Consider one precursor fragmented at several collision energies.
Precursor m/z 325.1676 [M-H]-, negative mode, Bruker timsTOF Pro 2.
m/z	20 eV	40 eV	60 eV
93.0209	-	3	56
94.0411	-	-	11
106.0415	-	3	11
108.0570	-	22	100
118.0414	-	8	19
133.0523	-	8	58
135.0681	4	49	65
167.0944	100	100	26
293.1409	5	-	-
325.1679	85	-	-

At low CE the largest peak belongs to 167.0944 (C7H11N4O-); by high CE, 108.0570 (C5H6N3-) is largest.
Question: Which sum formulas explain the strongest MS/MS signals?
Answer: 167.0944 C7H11N4O-, 135.0681 C6H7N4-, 133.0523 C6H5N4-, 118.0414 C6H4N3-, 108.0570 C5H6N3-, 106.0415 C5H4N3-, 94.0411 C4H4N3-, 93.0209 C3HN4-
Question: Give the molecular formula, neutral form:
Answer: C18H22N4O2
Question: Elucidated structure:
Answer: C(C=Cc1ccccc1)CC(=O)N1CC(OC)CC1c1ncn[nH]1
